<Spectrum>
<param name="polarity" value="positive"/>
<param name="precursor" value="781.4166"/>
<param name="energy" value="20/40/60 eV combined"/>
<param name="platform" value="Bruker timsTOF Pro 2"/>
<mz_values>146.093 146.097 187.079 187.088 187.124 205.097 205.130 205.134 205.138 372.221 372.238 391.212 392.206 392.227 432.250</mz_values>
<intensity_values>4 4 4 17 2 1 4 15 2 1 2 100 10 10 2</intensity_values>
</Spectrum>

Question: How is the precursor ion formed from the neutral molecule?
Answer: [2M+H]+
Question: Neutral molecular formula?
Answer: C23H26N4O2
Question: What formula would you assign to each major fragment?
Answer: 391.212 C23H27N4O2+; 205.134 C12H17N2O+; 187.088 C11H11N2O+; 146.097 C10H12N+
Question: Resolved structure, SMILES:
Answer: C1CCC(N(C)C(=O)CCc2nc3c(C)cccc3[nH]2)C(=O)N1c1ccccc1
